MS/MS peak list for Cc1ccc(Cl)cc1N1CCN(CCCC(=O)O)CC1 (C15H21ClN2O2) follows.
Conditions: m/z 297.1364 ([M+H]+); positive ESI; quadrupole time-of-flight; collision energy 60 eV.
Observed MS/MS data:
87.0445 122
91.0547 241
117.0579 517
118.0657 999
125.0164 350
130.0657 131
131.0732 93
132.0816 870
140.0271 135
144.0818 180
152.0269 443
153.0345 163
154.0422 143
166.0424 92
168.0584 894
